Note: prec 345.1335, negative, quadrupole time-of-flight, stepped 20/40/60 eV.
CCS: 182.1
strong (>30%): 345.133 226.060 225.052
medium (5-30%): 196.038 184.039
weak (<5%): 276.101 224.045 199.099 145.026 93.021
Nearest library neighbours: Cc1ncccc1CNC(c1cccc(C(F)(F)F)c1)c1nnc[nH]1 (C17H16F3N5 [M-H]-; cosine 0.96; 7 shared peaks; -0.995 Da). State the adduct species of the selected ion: [M-H]-. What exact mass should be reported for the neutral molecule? 346.1405. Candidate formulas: C18H17F3N4 (+0.7 ppm), C15H26F4S2 (-1.2 ppm), C16H19FN6S (+9.2 ppm); 77 CHNOPSFCl formulas within 10 ppm. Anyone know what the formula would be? C18H17F3N4. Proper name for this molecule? [(2-methylphenyl)methyl][(4H-1,2,4-triazol-3-yl)[3-(trifluoromethyl)phenyl]methyl]amine. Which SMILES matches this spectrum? Cc1ccccc1CNC(c1cccc(C(F)(F)F)c1)c1nnc[nH]1.
